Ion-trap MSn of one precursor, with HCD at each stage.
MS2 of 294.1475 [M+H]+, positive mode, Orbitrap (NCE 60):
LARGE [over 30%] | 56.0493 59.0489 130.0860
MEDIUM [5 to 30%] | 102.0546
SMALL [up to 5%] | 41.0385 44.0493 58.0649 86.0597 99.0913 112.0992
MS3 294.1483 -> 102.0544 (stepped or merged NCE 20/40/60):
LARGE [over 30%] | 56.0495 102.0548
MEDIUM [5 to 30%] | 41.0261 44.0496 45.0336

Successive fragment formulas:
C11H24N3O4S+ -(C7H16N2O2S)-> C4H8NO2+
FORMULA	C11H23N3O4S
SMILES	CCOCC(=O)NCCN1CCN(S(C)(=O)=O)CC1
